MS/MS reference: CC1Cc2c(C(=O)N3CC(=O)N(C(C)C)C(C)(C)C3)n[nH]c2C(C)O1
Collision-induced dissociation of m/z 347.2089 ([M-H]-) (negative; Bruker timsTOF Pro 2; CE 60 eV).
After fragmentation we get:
<m_z>91.0184 106.0425 106.0526 107.0616 132.0565 134.0483 147.0558 148.0633 149.0726 174.0660 188.0806 218.1304</m_z>
<int>22 6 4 100 4 62 39 18 8 8 5 17</int>
Collision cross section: 192.2
